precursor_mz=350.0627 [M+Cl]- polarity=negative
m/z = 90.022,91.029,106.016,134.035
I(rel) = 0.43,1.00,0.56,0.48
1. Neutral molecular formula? C17H17NO3S
2. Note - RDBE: 10
3. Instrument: Orbitrap ID-X
4. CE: 60% (normalized)
